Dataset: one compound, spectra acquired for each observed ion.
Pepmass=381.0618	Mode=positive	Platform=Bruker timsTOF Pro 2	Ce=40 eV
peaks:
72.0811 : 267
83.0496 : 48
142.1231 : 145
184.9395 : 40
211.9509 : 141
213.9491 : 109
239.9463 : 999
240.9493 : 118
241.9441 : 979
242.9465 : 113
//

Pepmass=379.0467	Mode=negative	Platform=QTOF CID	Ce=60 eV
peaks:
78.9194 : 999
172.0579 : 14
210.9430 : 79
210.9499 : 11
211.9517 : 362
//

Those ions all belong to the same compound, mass 380.0545 from 381.0618 as [M+H]+; 380.0540 from 379.0467 as [M-H]-.
1. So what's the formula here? C17H18BrFN2O2
2. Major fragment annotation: from the [M-H]- precursor, 211.9517 C8H4BrFN-; 78.9194 Br-
3. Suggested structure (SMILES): O=C(c1cc2c(F)cc(Br)cc2[nH]1)N(CC1CCOC1)C1CC1
